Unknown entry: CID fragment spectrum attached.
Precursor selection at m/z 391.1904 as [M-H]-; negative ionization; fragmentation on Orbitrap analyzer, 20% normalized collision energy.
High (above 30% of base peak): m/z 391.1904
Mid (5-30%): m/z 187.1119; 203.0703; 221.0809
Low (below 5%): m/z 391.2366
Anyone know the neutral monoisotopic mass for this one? 392.1988. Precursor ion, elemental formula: C25H27O4-. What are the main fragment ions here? 203.0703 C12H11O3-; 187.1119 C13H15O-. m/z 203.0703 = C12H11O3-. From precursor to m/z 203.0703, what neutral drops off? C13H16O. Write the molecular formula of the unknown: C25H28O4. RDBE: 12. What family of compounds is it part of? Phenylpropanoids and polyketides / Flavonoids. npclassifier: Shikimates and Phenylpropanoids > Flavonoids > Flavanones. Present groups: ketone, phenol, benzene ring, prenyl. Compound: Glabrol. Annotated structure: CC(C)=CCc1cc(C2CC(=O)c3ccc(O)c(CC=C(C)C)c3O2)ccc1O.
